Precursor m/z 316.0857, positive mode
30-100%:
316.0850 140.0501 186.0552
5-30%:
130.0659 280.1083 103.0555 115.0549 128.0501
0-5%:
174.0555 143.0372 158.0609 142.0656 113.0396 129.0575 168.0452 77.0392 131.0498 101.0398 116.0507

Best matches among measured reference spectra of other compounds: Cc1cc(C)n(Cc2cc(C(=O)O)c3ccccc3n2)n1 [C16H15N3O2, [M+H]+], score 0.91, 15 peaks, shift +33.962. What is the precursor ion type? [M+H]+. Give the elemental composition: C16H14ClN3O2. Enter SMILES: n1c(C)c(Cl)c(C)n1Cc1cc(C(=O)O)c2ccccc2n1. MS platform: Bruker timsTOF Pro 2. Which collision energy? stepped 20/40/60 eV. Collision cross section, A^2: 172.4.
